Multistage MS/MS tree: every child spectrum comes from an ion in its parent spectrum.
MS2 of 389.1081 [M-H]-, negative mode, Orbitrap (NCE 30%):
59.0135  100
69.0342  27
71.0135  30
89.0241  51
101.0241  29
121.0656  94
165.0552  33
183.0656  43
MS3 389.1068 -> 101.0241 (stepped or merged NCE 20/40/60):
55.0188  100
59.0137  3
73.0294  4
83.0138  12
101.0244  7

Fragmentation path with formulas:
C16H21O11- -(C12H16O8)-> C4H5O3-
formula: C16H22O11
smiles: CC1OC(=O)CC2C(C(=O)O)=COC(OC3OC(CO)C(O)C(O)C3O)C12
